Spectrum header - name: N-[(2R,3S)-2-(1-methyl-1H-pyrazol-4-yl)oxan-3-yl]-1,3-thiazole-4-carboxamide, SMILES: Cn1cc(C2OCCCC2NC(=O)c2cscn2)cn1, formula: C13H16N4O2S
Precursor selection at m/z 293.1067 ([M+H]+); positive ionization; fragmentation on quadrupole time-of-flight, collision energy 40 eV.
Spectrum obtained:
> 30 %: 95.061 [C5H7N2+],137.071 [C7H9N2O+],165.103 [C9H13N2O+]. 5–30 %: 109.077 [C6H9N2+],111.986 [C4H2NOS+],123.056 [C6H7N2O+]. ≤ 5 %: 83.061 [C4H7N2+],109.040 [C5H5N2O+].
